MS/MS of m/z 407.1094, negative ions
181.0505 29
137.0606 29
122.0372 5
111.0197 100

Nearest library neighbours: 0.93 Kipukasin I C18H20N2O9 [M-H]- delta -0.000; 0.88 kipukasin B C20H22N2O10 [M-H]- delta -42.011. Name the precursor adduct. [M-H]-. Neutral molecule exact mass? 408.1169. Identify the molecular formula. C18H20N2O9. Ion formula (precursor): C18H19N2O9-. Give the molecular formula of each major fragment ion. 181.0505 C9H9O4-, 137.0606 C8H9O2-, 122.0372 C7H6O2-, 111.0197 C4H3N2O2-. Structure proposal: COc1cc(O)cc(C)c1C(=O)OC1C(O)C(CO)OC1n1ccc(=O)[nH]c1=O. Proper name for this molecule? Kipukasin H. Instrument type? Orbitrap ID-X. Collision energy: NCE 30.
